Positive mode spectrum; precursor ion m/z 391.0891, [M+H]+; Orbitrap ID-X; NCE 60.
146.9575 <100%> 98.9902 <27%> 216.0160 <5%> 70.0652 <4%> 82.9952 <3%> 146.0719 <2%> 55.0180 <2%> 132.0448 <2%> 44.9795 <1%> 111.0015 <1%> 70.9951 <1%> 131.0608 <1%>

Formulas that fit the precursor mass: C10H19ClF4N2O7 (+0.3 ppm), C17H18N4O3S2 (-0.5 ppm), C19H13F3N2O4 (-2.4 ppm), C14H16F6N2O2S (-4.7 ppm); 97 CHNOPSFCl formulas within 5 ppm
What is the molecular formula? C17H18N4O3S2
Q: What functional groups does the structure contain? primary amine, sulfonamide, benzene ring, pyrrolidine, thiophene
Structure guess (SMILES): NCc1ccc(-c2noc(C3CCCN3S(=O)(=O)c3cccs3)n2)cc1
